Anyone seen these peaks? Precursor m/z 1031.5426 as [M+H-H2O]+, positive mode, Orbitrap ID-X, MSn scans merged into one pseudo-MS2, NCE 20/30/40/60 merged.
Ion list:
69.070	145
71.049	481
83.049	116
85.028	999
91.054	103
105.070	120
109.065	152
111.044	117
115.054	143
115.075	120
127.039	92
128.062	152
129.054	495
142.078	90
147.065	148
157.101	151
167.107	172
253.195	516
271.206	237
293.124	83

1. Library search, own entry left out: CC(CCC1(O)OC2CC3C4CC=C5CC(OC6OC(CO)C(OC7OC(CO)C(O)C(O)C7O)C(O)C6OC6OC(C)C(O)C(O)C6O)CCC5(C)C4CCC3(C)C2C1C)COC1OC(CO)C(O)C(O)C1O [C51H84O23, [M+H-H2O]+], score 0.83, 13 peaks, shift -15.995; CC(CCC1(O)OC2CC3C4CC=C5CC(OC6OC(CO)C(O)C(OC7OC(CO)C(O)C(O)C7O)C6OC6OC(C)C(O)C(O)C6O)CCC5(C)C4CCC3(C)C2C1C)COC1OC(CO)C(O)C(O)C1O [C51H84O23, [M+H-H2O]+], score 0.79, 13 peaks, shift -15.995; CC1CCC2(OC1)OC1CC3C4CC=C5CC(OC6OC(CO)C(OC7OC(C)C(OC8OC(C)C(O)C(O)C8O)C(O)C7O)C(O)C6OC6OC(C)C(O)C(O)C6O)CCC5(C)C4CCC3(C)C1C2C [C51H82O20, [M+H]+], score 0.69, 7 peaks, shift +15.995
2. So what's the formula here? C51H84O22
3. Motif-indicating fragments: 69.070 = prenyl cation
4. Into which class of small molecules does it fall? Steroidal glycosides
5. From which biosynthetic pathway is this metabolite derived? Terpenoids > Steroids > Furostane steroids
6. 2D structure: CC(CCC1(O)OC2CC3C4CC=C5CC(OC6OC(CO)C(OC7OC(C)C(O)C(O)C7O)C(O)C6OC6OC(C)C(O)C(O)C6O)CCC5(C)C4CCC3(C)C2C1C)COC1OC(CO)C(O)C(O)C1O
7. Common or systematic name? Protodioscin
8. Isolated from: Tribulus terrestris, Trigonella foenum-graecum, Asparagus officinalis and others
